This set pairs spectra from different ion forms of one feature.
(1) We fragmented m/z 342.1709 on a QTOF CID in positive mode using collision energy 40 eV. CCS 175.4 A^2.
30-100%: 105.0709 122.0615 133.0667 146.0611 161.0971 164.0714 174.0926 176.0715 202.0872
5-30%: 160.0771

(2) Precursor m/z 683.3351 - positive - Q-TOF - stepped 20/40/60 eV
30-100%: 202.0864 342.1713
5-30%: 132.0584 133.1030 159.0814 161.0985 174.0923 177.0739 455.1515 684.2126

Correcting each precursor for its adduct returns 341.1636 from 342.1709 as [M+H]+, 341.1639 from 683.3351 as [2M+H]+.
{"formula": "C20H23NO4", "fragments": "from the [M+H]+ precursor, 202.0872 C12H12NO2+; 174.0926 C11H12NO+; 164.0714 C9H10NO2+; 146.0611 C9H8NO+; 105.0709 C8H9+", "smiles": "CCc1cccc(OCC(O)COc2ccc3c(c2)NC(=O)CC3)c1", "name": "7-[3-(3-ethylphenoxy)-2-hydroxypropoxy]-1,2,3,4-tetrahydroquinolin-2-one"}
